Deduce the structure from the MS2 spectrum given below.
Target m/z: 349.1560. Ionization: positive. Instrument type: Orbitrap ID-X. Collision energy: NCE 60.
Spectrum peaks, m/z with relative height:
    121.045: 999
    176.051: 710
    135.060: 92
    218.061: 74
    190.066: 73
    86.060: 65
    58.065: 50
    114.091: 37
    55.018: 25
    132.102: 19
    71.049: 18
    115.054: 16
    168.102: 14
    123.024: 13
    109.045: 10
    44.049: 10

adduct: [M+H]+
neutral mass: 348.1485
precursor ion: C18H22FN2O4+
fragments: 218.061 C12H9FNO2+, 190.066 C11H9FNO+, 176.051 C10H7FNO+, 114.091 C6H12NO+, 86.060 C4H8NO+, 58.065 C3H8N+
formula: C18H21FN2O4
rdbe: 9
groups: amide, alcohol, benzene ring, morpholine, aryl fluoride
smiles: O=C(CCc1ncc(-c2ccccc2F)o1)N1CCOCC1CCO
